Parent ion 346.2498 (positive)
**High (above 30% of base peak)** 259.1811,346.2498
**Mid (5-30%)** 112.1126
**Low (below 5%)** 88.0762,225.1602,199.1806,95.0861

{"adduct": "[M+H]+", "candidate_formulas": "C20H31N3O2 (+2.6 ppm), C10H29F2N9O2 (+3.8 ppm), C15H29F2N7 (-7.9 ppm), C25H31N (-9.1 ppm); 14 CHNOPSFCl formulas within 10 ppm", "formula": "C20H31N3O2", "neutral_losses": "C4H9NO (morpholine) to 259.1811", "smiles": "C1CCCC(CNC(=O)NCCc2ccccc2)(N2CCOCC2)C1", "name": "1-{[1-(morpholin-4-yl)cyclohexyl]methyl}-3-(2-phenylethyl)urea", "instrument": "Bruker timsTOF Pro 2", "collision_energy": "20 eV", "ccs": "180.8"}
